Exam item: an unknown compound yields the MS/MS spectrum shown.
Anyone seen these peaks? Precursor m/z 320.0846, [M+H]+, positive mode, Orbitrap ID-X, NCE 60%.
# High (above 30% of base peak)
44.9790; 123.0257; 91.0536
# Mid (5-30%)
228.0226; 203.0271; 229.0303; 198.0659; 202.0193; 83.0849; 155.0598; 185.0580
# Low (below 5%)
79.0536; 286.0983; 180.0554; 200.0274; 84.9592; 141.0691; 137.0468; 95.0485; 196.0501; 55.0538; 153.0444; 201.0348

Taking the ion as [M+H]+, the neutral mass is 320.0846 - 1.0073 = 319.0773 Da.
Note: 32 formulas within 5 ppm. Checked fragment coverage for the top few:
C8H11F2N9OS -0.7 ppm, 97%
C10H14F5N3OS -1.4 ppm, 85%
C18H13N3OS -1.9 ppm, 98%
C10H15ClFN7S -2.8 ppm, 94%
Tie-break: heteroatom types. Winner C18H13N3OS (-1.9 ppm, RDBE 14); runner-up C8H11F2N9OS needs more element kinds.
Fragment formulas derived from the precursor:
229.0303 C11H7N3OS+, loss of C7H7
228.0226 C11H6N3OS+, loss of toluene (C7H8)
198.0659 C11H8N3O+, loss of C7H6S
123.0257 C7H7S+, loss of C11H7N3O
91.0536 C7H7+, loss of C11H7N3OS; benzyl/tropylium
79.0536 C6H7+, loss of C12H7N3OS
44.9790 CHS+, loss of C17H13N3O
Cleavage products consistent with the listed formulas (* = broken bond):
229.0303 *Sc1ccc2nc3ccccc3c(=O)n2n1
228.0226 *Sc1ccc2nc3ccccc3c(=O)n2n1
198.0659 *c1ccc2nc3ccccc3c(=O)n2n1
123.0257 *SCc1ccccc1
Top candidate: 2-(benzylsulfanyl)-10H-pyridazino[6,1-b]quinazolin-10-one, C18H13N3OS, SMILES O=c1c2ccccc2nc2ccc(SCc3ccccc3)nn12
